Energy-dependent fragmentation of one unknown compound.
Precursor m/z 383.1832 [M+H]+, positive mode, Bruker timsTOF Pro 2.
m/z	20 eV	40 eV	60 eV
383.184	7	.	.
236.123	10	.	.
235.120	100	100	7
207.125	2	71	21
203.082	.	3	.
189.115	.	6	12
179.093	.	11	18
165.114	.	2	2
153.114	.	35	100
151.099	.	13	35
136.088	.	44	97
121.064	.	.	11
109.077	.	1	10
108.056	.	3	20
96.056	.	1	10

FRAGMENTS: 207.125 C10H15N4O+, 189.115 C10H13N4+, 179.093 C8H11N4O+, 153.114 C7H13N4+, 151.099 C7H11N4+, 136.088 C7H10N3+, 121.064 C8H9O+, 109.077 C6H9N2+
FORMULA: C19H22N6O3
SMILES: COc1ccc(-c2noc(CCC(=O)N3CCC(c4nnc[nH]4)CC3)n2)cc1
